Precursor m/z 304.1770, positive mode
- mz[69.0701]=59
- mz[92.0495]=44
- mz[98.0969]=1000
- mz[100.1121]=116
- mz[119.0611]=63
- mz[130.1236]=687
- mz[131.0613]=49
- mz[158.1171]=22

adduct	[M+H]+
candidate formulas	C15H21N5O2 (+0.7 ppm), C10H24F3N5S (-2.4 ppm), C14H25NO6 (+5.1 ppm), C14H26ClN3O2 (-5.4 ppm); 14 CHNOPSFCl formulas within 10 ppm
formula	C15H21N5O2
smiles	COC(=O)C(NCc1nnnn1-c1ccccc1)C(C)(C)C
instrument	Bruker timsTOF Pro 2
collision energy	40 eV
ccs	173.5
